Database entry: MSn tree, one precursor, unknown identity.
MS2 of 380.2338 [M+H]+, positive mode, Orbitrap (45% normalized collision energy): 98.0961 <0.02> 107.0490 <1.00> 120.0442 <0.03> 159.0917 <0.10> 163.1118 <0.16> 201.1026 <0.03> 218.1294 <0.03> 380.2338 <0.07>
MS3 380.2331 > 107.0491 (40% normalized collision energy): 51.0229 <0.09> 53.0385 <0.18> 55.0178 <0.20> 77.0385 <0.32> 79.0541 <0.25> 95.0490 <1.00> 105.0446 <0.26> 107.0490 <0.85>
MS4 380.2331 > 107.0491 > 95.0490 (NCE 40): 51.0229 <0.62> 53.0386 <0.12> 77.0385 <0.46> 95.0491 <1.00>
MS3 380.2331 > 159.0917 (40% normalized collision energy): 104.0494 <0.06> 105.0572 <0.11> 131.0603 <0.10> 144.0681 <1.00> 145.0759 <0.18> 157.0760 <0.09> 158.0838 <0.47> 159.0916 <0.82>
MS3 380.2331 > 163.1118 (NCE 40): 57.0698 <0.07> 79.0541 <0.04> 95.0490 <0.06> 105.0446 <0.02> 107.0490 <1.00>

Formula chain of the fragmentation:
C23H30N3O2+ -(C16H23N3O)-> C7H7O+ -(C)-> C6H7O+
C23H30N3O2+ -(C13H19NO2)-> C10H11N2+
C23H30N3O2+ -(C12H15N3O)-> C11H15O+
Question: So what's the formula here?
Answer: C23H29N3O2
Question: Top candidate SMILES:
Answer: CCCCOc1ccc(CNC(=O)CCc2ccc3nc(CC)[nH]c3c2)cc1
Question: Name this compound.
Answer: N-[(4-BUTOXYPHENYL)METHYL]-3-(2-ETHYL-1H-1,3-BENZODIAZOL-5-YL)PROPANAMIDE
